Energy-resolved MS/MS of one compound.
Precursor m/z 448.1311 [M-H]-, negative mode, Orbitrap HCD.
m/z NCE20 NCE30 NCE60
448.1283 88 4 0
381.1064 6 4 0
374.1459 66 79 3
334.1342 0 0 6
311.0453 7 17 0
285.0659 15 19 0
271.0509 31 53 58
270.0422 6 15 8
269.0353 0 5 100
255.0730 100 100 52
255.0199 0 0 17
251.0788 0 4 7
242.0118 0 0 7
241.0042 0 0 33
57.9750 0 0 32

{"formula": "C22H22F3N3O2S", "smiles": "COc1ccc(CNC(=O)CSc2nc3c(c(C(F)(F)F)c2C#N)CCCCC3)cc1"}
